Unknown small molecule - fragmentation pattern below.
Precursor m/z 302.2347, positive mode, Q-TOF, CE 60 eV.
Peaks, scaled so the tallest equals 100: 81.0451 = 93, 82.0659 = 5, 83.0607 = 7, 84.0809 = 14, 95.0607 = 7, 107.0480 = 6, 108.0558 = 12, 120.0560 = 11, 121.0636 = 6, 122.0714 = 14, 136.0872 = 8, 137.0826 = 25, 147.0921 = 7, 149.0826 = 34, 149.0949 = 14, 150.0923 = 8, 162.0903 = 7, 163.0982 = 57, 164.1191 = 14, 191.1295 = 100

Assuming [M+H]+, subtracting the adduct gives 302.2347 - 1.0073 = 301.2274 Da for the neutral.
Filtering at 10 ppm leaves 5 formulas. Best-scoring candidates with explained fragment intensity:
C14H28FN5O -1.2 ppm, 28%
C17H27N5 +2.6 ppm, 98%
C16H32ClN3 -3.5 ppm, 8%
C16H31NO4 +7.0 ppm, 4%
C14H31N5S -8.6 ppm, 28%
Since C17H27N5 explains more fragment intensity than any rival, it was chosen (+2.6 ppm, RDBE 7).
Breaking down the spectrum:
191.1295 C10H15N4+, loss of C7H13N
163.0982 C8H11N4+, loss of C9H17N
149.0826 C7H9N4+, loss of C10H19N
137.0826 C6H9N4+, loss of C11H19N
81.0451 C4H5N2+, loss of C13H23N3
Fragment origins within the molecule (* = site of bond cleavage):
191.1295 *CC1CCCN1c1cc(NC)ncn1
149.0826 *CCN(*)c1cc(NC)ncn1
137.0826 *CN(*)c1cc(NC)ncn1
81.0451 *c1cc(*)ncn1
Identified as CNc1cc(N2CCCC2CNCC2CC=CCC2)ncn1 (molecular formula C17H27N5).
